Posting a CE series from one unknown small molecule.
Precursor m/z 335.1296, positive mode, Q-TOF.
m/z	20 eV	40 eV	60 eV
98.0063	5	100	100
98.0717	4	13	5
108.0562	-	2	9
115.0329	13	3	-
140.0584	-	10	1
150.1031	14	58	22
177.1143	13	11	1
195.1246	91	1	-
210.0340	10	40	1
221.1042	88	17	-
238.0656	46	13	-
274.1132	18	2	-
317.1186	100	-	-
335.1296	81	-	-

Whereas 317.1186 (C14H17N6OS+) is the most intense fragment under gentle conditions, 98.0063 (C4H4NS+) prevails under harsh ones.
Identify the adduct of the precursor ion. [M+H]+. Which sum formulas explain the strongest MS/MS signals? 317.1186 C14H17N6OS+, 238.0656 C10H12N3O2S+, 221.1042 C10H13N4O2+, 210.0340 C8H8N3O2S+, 195.1246 C9H15N4O+, 177.1143 C9H13N4+, 150.1031 C8H12N3+, 115.0329 C4H7N2S+. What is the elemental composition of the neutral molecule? C14H18N6O2S. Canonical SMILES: Cn1ccc(N2CCCC(NC(=O)NCc3nccs3)C2=O)n1. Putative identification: 1-[1-(1-methyl-1H-pyrazol-3-yl)-2-oxopiperidin-3-yl]-3-[(1,3-thiazol-2-yl)methyl]urea.
